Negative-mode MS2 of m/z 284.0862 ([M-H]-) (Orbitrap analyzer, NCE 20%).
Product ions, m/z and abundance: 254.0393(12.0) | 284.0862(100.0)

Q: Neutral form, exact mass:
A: 285.0936
Q: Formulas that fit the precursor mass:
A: C15H15N3OS (-0.4 ppm), C7H19N5O3S2 (+1.9 ppm), C10H18F2NO4P (-2.4 ppm), C9H18Cl2FN5 (+4.0 ppm); 12 CHNOPSFCl formulas within 5 ppm
Q: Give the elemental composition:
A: C15H15N3OS
Q: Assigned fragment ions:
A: 254.0393 C13H8N3OS-
Q: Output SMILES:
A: COc1ccc(C(C)Nc2ncnc3sccc23)cc1
